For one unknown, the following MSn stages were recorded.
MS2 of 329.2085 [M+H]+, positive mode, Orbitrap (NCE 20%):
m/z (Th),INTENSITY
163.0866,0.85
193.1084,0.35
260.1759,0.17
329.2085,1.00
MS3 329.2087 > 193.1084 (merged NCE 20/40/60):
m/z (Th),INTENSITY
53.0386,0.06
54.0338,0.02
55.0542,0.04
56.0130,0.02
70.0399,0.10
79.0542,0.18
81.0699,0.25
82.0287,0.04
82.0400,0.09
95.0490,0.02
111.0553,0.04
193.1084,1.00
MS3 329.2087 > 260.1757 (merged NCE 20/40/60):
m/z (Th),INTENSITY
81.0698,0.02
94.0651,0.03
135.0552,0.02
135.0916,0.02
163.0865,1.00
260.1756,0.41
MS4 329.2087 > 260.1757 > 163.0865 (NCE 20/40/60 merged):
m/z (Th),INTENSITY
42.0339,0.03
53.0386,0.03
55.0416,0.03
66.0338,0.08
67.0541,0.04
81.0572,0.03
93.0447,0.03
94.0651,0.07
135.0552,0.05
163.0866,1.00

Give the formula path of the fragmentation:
C17H25N6O+ -(C8H12N2)-> C9H13N4O+
C17H25N6O+ -(C2H3N3)-> C15H22N3O+ -(C6H11N)-> C9H11N2O+
formula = C17H24N6O
smiles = c1cnnn1CC1CCCN(C(=O)c2c3c(nn2C)CCCC3)C1
